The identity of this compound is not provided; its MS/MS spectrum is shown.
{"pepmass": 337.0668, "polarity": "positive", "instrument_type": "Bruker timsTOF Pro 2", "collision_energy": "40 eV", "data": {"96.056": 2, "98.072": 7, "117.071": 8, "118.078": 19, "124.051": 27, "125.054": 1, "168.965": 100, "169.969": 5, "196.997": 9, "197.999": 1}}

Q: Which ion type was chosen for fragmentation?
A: [M+H]+
Q: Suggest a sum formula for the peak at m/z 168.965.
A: C7H6Br+
Q: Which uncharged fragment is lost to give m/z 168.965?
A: C7H12N4O
Q: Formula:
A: C14H17BrN4O
Q: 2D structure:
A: CC(CNC(=O)Nc1ccn(C)n1)c1ccc(Br)cc1
